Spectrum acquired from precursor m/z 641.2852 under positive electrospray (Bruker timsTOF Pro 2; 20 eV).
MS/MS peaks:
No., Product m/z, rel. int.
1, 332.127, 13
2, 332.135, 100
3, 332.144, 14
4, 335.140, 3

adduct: [2M+Na]+
formula: C18H19N3O2
